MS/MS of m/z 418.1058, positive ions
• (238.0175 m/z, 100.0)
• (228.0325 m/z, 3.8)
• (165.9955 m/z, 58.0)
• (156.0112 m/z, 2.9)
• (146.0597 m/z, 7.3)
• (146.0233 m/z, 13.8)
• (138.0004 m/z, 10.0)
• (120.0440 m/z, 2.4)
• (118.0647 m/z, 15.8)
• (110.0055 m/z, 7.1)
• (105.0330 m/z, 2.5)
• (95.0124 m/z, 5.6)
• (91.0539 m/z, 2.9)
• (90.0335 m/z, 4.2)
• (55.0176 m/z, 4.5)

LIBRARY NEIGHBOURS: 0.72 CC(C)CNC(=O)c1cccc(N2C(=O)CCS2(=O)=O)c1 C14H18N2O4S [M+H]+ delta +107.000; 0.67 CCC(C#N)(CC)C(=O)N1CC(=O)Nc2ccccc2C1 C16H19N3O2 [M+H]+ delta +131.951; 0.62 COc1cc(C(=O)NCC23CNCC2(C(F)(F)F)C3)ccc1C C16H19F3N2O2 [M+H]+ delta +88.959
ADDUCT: [M+H]+
NEUTRAL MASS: 417.0995
CANDIDATE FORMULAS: C20H12FN7O3 (-0.1 ppm), C19H19N3O6S (-2.2 ppm), C15H21ClN5O5P (+3.9 ppm); 104 CHNOPSFCl formulas within 5 ppm
FORMULA: C19H19N3O6S
PRECURSOR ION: C19H20N3O6S+
FRAGMENTS: 165.9955 C7H4NO2S+; 138.0004 C6H4NOS+; 118.0647 C8H8N+
DIAGNOSTIC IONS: 105.0330 = benzoyl
SMILES: O=C(c1cccc(N2C(=O)CCS2(=O)=O)c1)N1CCN(C(=O)c2ccco2)CC1
INSTRUMENT: Orbitrap ID-X
COLLISION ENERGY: NCE 60%
